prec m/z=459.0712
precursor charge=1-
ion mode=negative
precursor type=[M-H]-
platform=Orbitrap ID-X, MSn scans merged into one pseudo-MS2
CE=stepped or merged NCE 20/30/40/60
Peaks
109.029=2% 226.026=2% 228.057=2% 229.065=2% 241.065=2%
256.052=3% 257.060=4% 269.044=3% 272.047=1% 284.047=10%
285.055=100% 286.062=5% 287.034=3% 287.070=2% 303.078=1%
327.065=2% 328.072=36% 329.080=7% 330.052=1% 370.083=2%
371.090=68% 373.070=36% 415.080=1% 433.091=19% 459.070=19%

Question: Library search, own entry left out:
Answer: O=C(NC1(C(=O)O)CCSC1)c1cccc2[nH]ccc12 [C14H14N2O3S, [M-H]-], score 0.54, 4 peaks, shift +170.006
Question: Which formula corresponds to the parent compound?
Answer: C25H16O9
Question: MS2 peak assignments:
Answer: 373.070 C22H13O6-, 371.090 C23H15O5-, 329.080 C21H13O4-, 328.072 C21H12O4-, 269.044 C15H9O5-
Question: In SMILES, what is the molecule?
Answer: CC(=O)Oc1ccc2c(c1)Oc1cc(OC(C)=O)ccc1C21OC(=O)c2cc(C(=O)O)ccc21
Question: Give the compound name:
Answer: 5-Carboxyfluorescein diacetate
